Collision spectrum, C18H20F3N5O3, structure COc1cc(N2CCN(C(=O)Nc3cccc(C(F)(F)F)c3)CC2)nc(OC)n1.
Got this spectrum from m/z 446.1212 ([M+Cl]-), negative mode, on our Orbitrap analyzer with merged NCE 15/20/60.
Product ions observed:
- Tall: 154.0613,223.1190,410.1444
- Medium: 139.0379,152.0456
- Short: 138.0664,160.0373,446.1211
